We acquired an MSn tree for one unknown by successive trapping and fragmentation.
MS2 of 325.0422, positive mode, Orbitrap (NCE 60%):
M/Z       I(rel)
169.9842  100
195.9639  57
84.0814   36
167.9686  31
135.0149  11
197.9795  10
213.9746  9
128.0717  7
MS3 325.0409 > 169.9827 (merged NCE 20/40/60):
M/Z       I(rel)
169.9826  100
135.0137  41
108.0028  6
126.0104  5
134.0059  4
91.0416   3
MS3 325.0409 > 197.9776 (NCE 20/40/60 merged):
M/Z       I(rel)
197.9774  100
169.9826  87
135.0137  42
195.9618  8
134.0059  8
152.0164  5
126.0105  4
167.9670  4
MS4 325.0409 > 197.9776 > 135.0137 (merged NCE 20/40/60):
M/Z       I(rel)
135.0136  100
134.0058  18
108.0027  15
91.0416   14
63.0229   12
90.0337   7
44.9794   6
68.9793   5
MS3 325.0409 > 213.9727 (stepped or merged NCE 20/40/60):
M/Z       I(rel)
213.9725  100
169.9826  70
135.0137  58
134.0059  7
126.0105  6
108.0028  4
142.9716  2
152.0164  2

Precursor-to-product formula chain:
C14H14ClN2O3S+ -(C7H9NO3)-> C7H5ClNS+
C14H14ClN2O3S+ -(C6H9NO2)-> C8H5ClNOS+ -(CClO)-> C7H5NS+
What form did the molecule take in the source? [M+H]+. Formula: C14H13ClN2O3S. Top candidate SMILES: O=C(O)C1CCCCN1C(=O)c1sc2ncccc2c1Cl.
